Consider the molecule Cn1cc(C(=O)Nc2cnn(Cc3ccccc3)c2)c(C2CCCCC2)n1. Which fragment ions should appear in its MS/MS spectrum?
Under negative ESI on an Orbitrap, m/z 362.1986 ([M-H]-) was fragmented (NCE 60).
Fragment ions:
41.9981 11 CNO-
81.0327 13 C3H3N3-
108.0200 82 C4H2N3O-
214.0732 8 C10H8N5O-
216.0887 18 C10H10N5O-
228.0890 14 C11H10N5O-
230.1047 9 C11H12N5O-
242.1048 14 C12H12N5O-
256.1202 7 C13H14N5O-
270.1361 100 C14H16N5O-
271.1443 19 C14H17N5O-
